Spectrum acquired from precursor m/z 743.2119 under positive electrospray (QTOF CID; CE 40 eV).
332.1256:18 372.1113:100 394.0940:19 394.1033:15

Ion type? [2M+H]+. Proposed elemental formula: C15H16F3N5OS.
